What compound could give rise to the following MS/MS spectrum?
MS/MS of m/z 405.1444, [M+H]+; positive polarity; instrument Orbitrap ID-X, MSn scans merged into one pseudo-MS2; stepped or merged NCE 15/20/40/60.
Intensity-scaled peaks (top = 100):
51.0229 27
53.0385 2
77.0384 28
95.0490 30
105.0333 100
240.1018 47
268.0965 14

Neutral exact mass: 404.1372
What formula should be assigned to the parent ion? C23H21N2O5+
Looking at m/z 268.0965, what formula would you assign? C16H14NO3+
Do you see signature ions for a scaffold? 105.0333 = benzoyl, 77.0384 = phenyl
Candidate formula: C23H20N2O5
Rings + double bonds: 15
Structural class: Carboxylic acids and derivatives / Amino acids, peptides, and analogues
Which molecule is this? bentiromide
Molecular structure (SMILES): O=C(O)c1ccc(NC(=O)C(Cc2ccc(O)cc2)NC(=O)c2ccccc2)cc1
